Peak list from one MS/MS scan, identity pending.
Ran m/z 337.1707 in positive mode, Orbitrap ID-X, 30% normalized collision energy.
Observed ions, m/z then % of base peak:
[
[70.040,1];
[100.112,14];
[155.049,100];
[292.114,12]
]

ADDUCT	[M+H]+
NEUTRAL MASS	336.1638
PRECURSOR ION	C21H22FN2O+
FRAGMENTS	292.114 C19H15FNO+, 155.049 C11H7O+
NEUTRAL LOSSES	C2H7N (dimethylamine or ethylamine) to 292.114
FORMULA	C21H21FN2O
RDBE	12
GROUPS	amide, tertiary amine, benzene ring, aryl fluoride
SMILES	CN(C)C(CNC(=O)c1ccc2ccccc2c1)c1ccc(F)cc1
